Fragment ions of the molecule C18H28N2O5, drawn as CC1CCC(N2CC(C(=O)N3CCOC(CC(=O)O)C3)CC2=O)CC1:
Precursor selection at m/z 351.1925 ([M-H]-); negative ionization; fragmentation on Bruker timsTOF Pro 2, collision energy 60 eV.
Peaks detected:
dominant (30-100%):
109.0158 194.1202 206.1185 [C12H16NO2-] 224.1284 [C12H18NO3-]
intermediate (5-30%):
98.0236 [C4H4NO2-] 110.0238 [C5H4NO2-] 166.1224 [C10H16NO-] 180.1378 [C11H18NO-]
CCS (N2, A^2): 207.3
